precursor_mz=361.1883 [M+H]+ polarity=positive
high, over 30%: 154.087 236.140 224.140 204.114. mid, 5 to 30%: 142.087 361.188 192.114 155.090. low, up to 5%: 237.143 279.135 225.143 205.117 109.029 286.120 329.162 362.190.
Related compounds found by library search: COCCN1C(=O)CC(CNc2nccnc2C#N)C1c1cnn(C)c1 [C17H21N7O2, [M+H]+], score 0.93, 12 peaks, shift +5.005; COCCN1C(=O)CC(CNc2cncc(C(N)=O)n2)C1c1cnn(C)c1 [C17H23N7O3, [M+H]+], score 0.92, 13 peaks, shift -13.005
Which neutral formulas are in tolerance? C18H24N4O4 (+3.5 ppm), C13H30F2N4OS2 (-5.2 ppm), C10H28N6O6S (+5.3 ppm); 57 CHNOPSFCl formulas within 10 ppm
Identify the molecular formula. C18H24N4O4
Label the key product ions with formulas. 279.135 C14H19N2O4+; 236.140 C12H18N3O2+; 224.140 C11H18N3O2+; 204.114 C11H14N3O+; 192.114 C10H14N3O+; 154.087 C8H12NO2+; 142.087 C7H12NO2+
What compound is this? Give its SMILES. COCCN1C(=O)CC(CNC(=O)c2cocc2C)C1c1cnn(C)c1
Instrument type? Bruker timsTOF Pro 2
Which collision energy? 20 eV
CCS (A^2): 184.4
